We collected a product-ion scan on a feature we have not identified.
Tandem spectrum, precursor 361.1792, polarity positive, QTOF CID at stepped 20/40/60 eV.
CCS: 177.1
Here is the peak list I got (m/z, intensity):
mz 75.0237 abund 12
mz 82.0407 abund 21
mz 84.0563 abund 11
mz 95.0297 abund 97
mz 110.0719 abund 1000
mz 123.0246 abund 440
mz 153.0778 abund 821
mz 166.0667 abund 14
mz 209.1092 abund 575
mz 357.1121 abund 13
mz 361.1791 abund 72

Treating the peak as [M+H]+ leaves a neutral of 361.1792 - 1.0073 = 360.1719 Da.
Elemental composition C17H21FN6O2 (+2.6 ppm, RDBE 10), picked from 67 formulas within 10 ppm.
What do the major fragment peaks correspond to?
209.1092 C11H14FN2O+, loss of C6H8N4O
123.0246 C7H4FO+, loss of C10H18N6O
95.0297 C6H4F+, loss of C11H18N6O2
Product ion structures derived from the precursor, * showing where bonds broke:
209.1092 *N1CCN(C(=O)c2ccc(F)cc2)CC1
123.0246 *C(=O)c1ccc(F)cc1
95.0297 *c1ccc(F)cc1
Formula C17H21FN6O2 - structure C(C)(NC(=O)N1CCN(C(=O)c2ccc(F)cc2)CC1)c1ncnn1C.
